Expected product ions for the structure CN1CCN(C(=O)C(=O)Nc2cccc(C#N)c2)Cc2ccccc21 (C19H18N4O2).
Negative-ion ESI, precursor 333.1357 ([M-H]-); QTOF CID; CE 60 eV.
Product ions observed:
Major, > 30 % | 117.0463, 106.0660
Moderate, 5–30 % | 143.0252, 116.0502, 104.0516
Minor, ≤ 5 % | 115.0330, 90.0346, 77.0392
